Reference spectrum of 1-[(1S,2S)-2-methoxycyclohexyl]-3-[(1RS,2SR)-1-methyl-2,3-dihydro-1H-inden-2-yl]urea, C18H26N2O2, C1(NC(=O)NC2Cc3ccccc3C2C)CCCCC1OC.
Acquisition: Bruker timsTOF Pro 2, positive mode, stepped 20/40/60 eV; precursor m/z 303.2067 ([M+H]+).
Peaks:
[79.0543,11] [81.0699,56] [91.0547,12] [98.0969,68] [113.0967,10] [116.0624,3] [130.1232,100] [131.0858,17] [148.1128,3] [271.1803,4] [303.2071,8]
Collision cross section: 172.1
